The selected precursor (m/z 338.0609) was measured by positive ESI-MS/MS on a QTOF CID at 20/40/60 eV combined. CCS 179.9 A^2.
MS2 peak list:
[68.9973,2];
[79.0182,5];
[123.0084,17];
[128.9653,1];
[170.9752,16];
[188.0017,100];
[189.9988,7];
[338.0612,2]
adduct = [M+H]+
candidate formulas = C14H12FN3O4S (+1.1 ppm), C15H8FN7S (-2.9 ppm), C18H12NO4P (+9.6 ppm); 96 CHNOPSFCl formulas within 10 ppm
formula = C14H12FN3O4S
precursor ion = C14H13FN3O4S+
rdbe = 10
smiles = Cc1ccc(-c2noc(-c3cc(S(N)(=O)=O)c(C)o3)n2)cc1F
